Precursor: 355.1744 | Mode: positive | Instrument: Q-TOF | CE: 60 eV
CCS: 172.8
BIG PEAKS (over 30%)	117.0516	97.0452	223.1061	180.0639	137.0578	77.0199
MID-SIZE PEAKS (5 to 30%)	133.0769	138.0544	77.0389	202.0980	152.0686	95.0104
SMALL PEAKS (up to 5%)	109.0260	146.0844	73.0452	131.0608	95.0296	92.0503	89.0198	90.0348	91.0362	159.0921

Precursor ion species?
[M+H]+
State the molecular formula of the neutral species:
C17H21F3N4O
What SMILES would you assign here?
Cc1nc2ccccc2n1CCNC(=O)N1CCCC(C(F)(F)F)C1
